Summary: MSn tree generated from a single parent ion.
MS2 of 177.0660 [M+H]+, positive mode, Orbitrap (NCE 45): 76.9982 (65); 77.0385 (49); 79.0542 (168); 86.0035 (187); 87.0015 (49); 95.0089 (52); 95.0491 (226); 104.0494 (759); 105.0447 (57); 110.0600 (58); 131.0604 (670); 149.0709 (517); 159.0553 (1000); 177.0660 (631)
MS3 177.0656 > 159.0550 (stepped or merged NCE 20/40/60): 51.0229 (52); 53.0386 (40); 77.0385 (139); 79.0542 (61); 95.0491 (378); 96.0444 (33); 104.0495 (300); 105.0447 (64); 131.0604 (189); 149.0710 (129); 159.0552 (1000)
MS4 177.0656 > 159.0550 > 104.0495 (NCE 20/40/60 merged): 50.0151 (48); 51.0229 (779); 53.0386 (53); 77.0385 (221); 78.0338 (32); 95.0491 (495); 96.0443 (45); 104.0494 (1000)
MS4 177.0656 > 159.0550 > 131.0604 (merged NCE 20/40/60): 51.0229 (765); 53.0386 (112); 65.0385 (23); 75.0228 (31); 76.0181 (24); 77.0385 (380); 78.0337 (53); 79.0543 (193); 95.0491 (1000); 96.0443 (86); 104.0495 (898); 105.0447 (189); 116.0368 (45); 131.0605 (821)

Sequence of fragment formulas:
C9H9N2O2+ -(H2O)-> C9H7N2O+ -(C2HNO)-> C7H6N+
C9H9N2O2+ -(H2O)-> C9H7N2O+ -(CO)-> C8H7N2+
{"formula": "C9H8N2O2", "smiles": "Cc1ccn2cnc(C(=O)O)c2c1"}
